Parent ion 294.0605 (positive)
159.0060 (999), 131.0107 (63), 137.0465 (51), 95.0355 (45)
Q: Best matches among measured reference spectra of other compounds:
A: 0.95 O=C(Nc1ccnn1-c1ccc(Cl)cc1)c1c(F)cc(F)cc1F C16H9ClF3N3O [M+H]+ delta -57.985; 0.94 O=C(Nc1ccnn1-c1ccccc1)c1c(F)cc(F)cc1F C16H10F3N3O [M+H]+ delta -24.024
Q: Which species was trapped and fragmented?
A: [M+H]+
Q: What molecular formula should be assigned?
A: C12H6F3N5O
Q: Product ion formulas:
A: 159.0060 C7H2F3O+, 131.0107 C6H2F3+
Q: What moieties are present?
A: amide; benzene ring; pyrimidine; aryl fluoride
Q: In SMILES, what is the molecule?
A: O=C(Nc1ccnc2ncnn12)c1c(F)cc(F)cc1F
Q: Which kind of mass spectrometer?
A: Bruker timsTOF Pro 2
Q: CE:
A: 40 eV
Q: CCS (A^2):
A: 158.4
